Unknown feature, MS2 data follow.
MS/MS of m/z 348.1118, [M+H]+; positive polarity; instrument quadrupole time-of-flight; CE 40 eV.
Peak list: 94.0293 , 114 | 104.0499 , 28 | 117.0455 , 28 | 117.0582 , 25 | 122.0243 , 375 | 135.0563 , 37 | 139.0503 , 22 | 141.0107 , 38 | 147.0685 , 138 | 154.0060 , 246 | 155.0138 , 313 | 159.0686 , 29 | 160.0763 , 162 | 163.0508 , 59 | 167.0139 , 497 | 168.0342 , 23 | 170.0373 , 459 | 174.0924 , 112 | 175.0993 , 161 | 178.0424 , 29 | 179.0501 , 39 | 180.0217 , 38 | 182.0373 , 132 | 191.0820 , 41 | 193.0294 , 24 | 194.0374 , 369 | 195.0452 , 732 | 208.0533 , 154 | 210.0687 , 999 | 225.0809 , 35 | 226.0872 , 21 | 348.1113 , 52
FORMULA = C17H18ClN3O3
GROUPS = amide, methoxy, aniline nitrogen, benzene ring, pyridine, pyrrolidine, aryl chloride
SMILES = COc1ccc(Cl)cc1N1CCC(NC(=O)c2cc[nH]c(=O)c2)C1
NAME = N-[1-(5-chloro-2-methoxyphenyl)pyrrolidin-3-yl]-2-oxo-1,2-dihydropyridine-4-carboxamide
